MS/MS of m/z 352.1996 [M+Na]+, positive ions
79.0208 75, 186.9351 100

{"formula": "C19H27N3O2", "instrument": "Orbitrap ID-X", "collision_energy": "NCE 60"}
